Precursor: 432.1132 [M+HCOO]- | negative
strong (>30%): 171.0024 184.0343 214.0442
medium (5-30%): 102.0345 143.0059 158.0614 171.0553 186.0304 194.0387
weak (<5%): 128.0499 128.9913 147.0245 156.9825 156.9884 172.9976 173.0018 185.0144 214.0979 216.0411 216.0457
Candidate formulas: C20H19ClFN3O2 (0.0 ppm), C20H22ClN3OS (-5.7 ppm), C13H18FN7O4S (+6.4 ppm), C15H25ClF2NO4P (-7.2 ppm); 133 CHNOPSFCl formulas within 10 ppm
Which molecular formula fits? C20H19ClFN3O2
Elemental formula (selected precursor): C21H20ClFN3O4-
Annotated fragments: 214.0979 C12H12N3O-, 214.0442 C10H10ClFNO-, 184.0343 C9H8ClFN-, 171.0553 C10H7N2O-, 171.0024 C8H5ClFO-, 158.0614 C10H8NO-, 143.0059 C7H5ClF-, 102.0345 C7H4N-
double_bond_equivalents: 12
Tentative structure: CC(NC(=O)N1CCOC(c2ccc(F)c(Cl)c2)C1)c1cccc(C#N)c1
Instrument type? Bruker timsTOF Pro 2
Which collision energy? 40 eV
Collision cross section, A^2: 285.0
